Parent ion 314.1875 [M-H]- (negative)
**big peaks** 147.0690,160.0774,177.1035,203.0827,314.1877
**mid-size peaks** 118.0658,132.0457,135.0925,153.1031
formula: C18H25N3O2
fragments: 203.0827 C11H11N2O2-; 177.1035 C10H13N2O-; 160.0774 C10H10NO-; 147.0690 C9H9NO-; 135.0925 C8H11N2-
groups: amide, urea, benzene ring
smiles: CC(=O)Nc1ccc(CCNC(=O)NC(C2CC2)C2CC2)cc1
name: N-[4-(2-{[(dicyclopropylmethyl)carbamoyl]amino}ethyl)phenyl]acetamide
instrument: Bruker timsTOF Pro 2
collision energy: 20/40/60 eV combined
ccs: 174.7
